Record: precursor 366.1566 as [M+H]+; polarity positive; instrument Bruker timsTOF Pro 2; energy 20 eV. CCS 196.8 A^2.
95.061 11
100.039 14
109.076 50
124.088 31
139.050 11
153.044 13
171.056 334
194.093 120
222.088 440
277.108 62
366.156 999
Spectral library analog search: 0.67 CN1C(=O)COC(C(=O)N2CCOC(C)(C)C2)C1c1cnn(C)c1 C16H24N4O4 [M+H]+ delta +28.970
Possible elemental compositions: C14H22F3N5OS (-1.1 ppm), C19H19N5O3 (+1.5 ppm), C18H24ClN3O3 (-3.5 ppm), C14H28ClN5S2 (+5.1 ppm); 72 CHNOPSFCl formulas within 10 ppm
Elemental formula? C19H19N5O3
Formula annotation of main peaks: 277.108 C16H13N4O+; 222.088 C10H12N3O3+; 194.093 C9H12N3O2+; 171.056 C10H7N2O+; 109.076 C6H9N2+
Substructure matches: amide; lactam; nitrile; benzene ring; morpholine; pyrazole
Annotation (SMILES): CN1C(=O)COC(C(=O)N2CCc3c(C#N)cccc32)C1c1cnn(C)c1
